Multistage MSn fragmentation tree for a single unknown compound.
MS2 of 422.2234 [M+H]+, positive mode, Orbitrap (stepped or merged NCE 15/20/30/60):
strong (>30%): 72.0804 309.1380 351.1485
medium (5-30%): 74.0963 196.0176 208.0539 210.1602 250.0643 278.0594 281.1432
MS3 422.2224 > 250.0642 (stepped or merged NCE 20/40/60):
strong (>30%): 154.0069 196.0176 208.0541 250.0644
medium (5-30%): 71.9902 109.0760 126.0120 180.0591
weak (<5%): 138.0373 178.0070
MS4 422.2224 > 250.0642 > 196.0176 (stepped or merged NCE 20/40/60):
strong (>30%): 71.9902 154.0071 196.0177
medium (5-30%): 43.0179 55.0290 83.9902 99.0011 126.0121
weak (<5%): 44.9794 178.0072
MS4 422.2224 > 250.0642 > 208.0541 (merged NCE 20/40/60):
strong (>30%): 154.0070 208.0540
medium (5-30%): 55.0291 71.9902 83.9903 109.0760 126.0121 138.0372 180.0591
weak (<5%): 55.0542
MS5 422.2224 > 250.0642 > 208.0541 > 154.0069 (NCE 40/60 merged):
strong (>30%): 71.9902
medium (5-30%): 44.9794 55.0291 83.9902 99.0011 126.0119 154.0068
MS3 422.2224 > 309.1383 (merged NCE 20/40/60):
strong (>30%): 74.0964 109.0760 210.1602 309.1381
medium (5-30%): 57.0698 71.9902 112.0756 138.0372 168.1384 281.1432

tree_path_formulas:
C20H32N5O3S+ -(C9H20N2O)-> C11H12N3O2S+ -(C4H6)-> C7H6N3O2S+
C20H32N5O3S+ -(C9H20N2O)-> C11H12N3O2S+ -(C2H2O)-> C9H10N3OS+ -(C4H6)-> C5H4N3OS+
C20H32N5O3S+ -(C6H11NO)-> C14H21N4O2S+
Formula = C20H31N5O3S
Name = N-BUTYL-1-[4-ACETAMIDO-5-(PYRROLIDINE-1-CARBONYL)-1,3-THIAZOL-2-YL]PIPERIDINE-4-CARBOXAMIDE
Smiles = CCCCNC(=O)C1CCN(c2nc(NC(C)=O)c(C(=O)N3CCCC3)s2)CC1
